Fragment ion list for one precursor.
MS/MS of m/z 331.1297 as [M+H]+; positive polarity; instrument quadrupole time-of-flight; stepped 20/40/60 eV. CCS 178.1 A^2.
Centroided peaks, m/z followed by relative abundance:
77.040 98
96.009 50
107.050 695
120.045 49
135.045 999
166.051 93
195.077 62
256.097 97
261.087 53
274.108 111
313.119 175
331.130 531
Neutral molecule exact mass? 330.1216. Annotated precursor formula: C17H19N2O5+. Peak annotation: 313.119 C17H17N2O4+, 256.097 C15H14NO3+, 135.045 C8H7O2+, 107.050 C7H7O+, 77.040 C6H5+. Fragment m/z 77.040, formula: C6H5+. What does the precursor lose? H2O (water) to 313.119. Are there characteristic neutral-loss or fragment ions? 77.040 = phenyl. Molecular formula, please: C17H18N2O5. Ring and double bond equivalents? 10. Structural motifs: carboxylic acid; amide; benzene ring. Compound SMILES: n1coc(C2CCCO2)c1C(=O)N(C)Cc1ccc(C(=O)O)cc1.
